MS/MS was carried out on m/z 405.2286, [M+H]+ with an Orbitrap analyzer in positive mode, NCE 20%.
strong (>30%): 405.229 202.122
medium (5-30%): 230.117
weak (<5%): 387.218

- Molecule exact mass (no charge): 404.2212
- Top-ranked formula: C24H28N4O2
- What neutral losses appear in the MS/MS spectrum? H2O (water) to 387.218
- What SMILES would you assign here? CC(C)CC(C(=O)NCCCc1nc2ccccc2[nH]1)N1Cc2ccccc2C1=O
- Chemical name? N-[3-(1H-benzimidazol-2-yl)propyl]-4-methyl-2-(1-oxo-1,3-dihydro-2H-isoindol-2-yl)pentanamide
